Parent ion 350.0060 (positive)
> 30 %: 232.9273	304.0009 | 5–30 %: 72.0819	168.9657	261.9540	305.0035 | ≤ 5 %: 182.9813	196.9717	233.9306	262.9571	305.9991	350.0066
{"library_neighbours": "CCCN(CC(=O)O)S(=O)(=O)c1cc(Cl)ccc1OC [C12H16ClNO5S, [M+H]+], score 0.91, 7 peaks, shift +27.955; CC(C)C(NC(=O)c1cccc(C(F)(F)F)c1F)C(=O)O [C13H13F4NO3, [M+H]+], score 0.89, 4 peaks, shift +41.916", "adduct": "[M+H]+", "formula": "C12H16BrNO4S", "fragments": "304.0009 C11H15BrNO2S+; 261.9540 C8H9BrNO2S+; 232.9273 C7H6BrO2S+; 168.9657 C7H6Br+; 72.0819 C4H10N+", "groups": "carboxylic acid, sulfonamide, benzene ring, aryl bromide", "smiles": "CCCN(CC(=O)O)S(=O)(=O)c1cccc(C)c1Br", "instrument": "Bruker timsTOF Pro 2", "collision_energy": "20 eV", "ccs": "159.1"}
